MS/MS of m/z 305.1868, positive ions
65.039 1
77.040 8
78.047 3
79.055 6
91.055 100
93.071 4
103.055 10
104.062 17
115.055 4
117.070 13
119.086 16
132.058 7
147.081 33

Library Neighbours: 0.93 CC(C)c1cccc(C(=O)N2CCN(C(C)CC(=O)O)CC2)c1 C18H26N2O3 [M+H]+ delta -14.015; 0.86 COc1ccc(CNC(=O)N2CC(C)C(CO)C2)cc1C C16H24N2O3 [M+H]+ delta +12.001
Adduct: [M+H]+
Formula: C17H24N2O3
Name: 2-{4-[4-(propan-2-yl)benzoyl]-1,4-diazepan-1-yl}acetic acid
Smiles: CC(C)c1ccc(C(=O)N2CCCN(CC(=O)O)CC2)cc1
Instrument: Bruker timsTOF Pro 2
Collision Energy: 60 eV
Ccs: 176.8
